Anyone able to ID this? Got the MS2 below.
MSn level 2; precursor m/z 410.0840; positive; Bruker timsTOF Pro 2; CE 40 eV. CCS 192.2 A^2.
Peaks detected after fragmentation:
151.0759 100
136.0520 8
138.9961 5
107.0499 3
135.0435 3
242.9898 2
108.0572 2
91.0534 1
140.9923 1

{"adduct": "[M+H]+", "formula": "C19H20ClNO5S", "smiles": "COc1ccc(CNC(=O)C2(S(=O)(=O)c3ccc(Cl)cc3)CC2)cc1OC", "name": "1-(4-chlorobenzenesulfonyl)-N-[(3,4-dimethoxyphenyl)methyl]cyclopropane-1-carboxamide"}
